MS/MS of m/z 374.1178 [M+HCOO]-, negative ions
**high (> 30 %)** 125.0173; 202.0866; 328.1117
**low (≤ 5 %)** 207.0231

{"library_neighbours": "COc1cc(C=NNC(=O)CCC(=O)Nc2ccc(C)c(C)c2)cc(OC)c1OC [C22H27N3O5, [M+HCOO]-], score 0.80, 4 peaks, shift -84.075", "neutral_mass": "329.1198", "formula": "C17H19N3O2S", "fragments": "328.1117 C17H18N3O2S-, 207.0231 C9H7N2O2S-, 125.0173 C5H5N2S-", "smiles": "Cc1ccc(NC(=O)CCC(=O)NN=Cc2cccs2)cc1C", "instrument": "Orbitrap ID-X", "collision_energy": "15% (normalized)"}
